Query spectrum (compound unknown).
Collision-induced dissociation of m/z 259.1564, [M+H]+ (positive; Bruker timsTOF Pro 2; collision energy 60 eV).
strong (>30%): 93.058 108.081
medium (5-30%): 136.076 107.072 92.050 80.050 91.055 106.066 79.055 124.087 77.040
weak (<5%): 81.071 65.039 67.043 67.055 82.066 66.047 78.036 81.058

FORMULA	C14H18N4O
SMILES	Cc1cc(C)c(CNc2ncc(C)c(C)n2)c(=O)[nH]1
